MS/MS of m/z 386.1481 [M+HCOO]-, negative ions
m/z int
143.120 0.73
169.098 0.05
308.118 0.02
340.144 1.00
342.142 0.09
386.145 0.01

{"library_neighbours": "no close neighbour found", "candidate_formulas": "C16H24ClN3O3 (-2.1 ppm), C12H20ClN9O (+5.8 ppm), C12H28ClN5S2 (+7.1 ppm), C17H22ClF2N3 (+8.4 ppm), C11H24ClN5O5 (+9.7 ppm); 43 CHNOPSFCl formulas within 10 ppm", "formula": "C16H24ClN3O3", "smiles": "COc1cc(Cl)ccc1CNC(=O)NC(C)C(=O)NC(C)(C)C", "name": "N-tert-butyl-2-({[(4-chloro-2-methoxyphenyl)methyl]carbamoyl}amino)propanamide", "instrument": "Bruker timsTOF Pro 2", "collision_energy": "20 eV", "ccs": "190.0"}
